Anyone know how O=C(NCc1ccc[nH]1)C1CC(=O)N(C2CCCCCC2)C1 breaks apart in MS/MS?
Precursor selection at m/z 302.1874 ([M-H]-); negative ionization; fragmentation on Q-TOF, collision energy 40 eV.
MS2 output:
98.0257(100.0) C4H4NO2-;
223.1427(23.4);
223.1490(7.9)
CCS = 180.9
